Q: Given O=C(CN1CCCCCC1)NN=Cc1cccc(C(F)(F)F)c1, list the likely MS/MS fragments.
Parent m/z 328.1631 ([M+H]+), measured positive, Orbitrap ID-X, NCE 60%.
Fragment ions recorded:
44.049 2; 54.034 3; 55.054 4; 58.065 39; 112.112 100; 146.060 8; 161.032 4; 188.043 2
